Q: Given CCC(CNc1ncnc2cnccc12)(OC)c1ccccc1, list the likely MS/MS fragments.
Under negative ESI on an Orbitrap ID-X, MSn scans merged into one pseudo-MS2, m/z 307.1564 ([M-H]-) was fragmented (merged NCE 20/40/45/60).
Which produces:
> 30 %: m/z 307.1565, 145.0518
5–30 %: m/z 275.1299, 158.0592, 118.0411
≤ 5 %: m/z 91.0302
